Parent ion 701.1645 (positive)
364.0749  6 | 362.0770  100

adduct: [2M+Na]+
formula: C16H18ClNO5
precursor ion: C32H36Cl2N2NaO10+
instrument: Bruker timsTOF Pro 2
collision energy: 40 eV
ccs: 253.7
